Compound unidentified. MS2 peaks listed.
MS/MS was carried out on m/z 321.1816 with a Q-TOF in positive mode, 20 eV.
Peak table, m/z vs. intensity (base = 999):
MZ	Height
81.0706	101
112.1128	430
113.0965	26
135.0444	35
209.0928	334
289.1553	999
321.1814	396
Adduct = [M+H]+
Formula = C17H24N2O4
Smiles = COC1CCC(N(C)C(=O)NCc2ccc(C(=O)O)cc2)CC1
Name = 4-({[(4-methoxycyclohexyl)(methyl)carbamoyl]amino}methyl)benzoic acid
